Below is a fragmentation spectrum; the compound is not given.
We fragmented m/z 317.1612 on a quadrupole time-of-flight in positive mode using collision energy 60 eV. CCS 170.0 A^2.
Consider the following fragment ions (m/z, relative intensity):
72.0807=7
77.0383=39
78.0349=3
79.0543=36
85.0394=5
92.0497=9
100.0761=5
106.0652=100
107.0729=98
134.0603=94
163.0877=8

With [M+H]+ as the ion type, we get M = 317.1612 - 1.0073 = 316.1539.
formula_candidates=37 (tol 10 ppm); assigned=C16H20N4O3; error=+1.2 ppm; rdbe=9
Fragment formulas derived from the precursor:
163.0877 C9H11N2O+, loss of C7H10N2O2
134.0603 C8H8NO+, loss of C8H13N3O2
107.0729 C7H9N+, loss of C9H12N3O3
106.0652 C7H8N+, loss of C9H13N3O3
92.0497 C6H6N+, loss of C10H15N3O3
77.0383 C6H5+, loss of C10H16N4O3
72.0807 C4H10N+, loss of C12H11N3O3
Observed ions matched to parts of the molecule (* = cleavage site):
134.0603 *C(=O)Cc1ccc(C)nc1
107.0729 *Cc1ccc(C)nc1
106.0652 *Cc1ccc(C)nc1
92.0497 *c1ccc(C)nc1
Record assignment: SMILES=Cc1ccc(CC(=O)N2CC(C)OC(c3nnc(C)o3)C2)cn1; formula=C16H20N4O3
